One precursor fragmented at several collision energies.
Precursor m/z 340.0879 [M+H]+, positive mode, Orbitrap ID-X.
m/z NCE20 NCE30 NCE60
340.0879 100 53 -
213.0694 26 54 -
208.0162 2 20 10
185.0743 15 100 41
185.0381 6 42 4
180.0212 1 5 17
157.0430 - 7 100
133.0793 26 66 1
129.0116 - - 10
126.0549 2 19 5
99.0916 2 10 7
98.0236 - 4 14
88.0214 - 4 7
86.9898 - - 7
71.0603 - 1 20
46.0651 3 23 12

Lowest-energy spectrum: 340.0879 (C15H19ClN3O2S+) on top. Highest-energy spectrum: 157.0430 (C6H9N2OS+) on top.
Major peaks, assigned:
213.0694 C9H13N2O2S+; 208.0162 C10H7ClNO2+; 185.0743 C8H13N2OS+; 185.0381 C7H9N2O2S+; 180.0212 C9H7ClNO+; 157.0430 C6H9N2OS+; 133.0793 C5H13N2S+; 126.0549 C6H8NO2+
Which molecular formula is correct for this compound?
C15H18ClN3O2S
Structure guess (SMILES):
CCN=C1SC(C(=O)Nc2ccc(Cl)cc2)CC(=O)N1CC
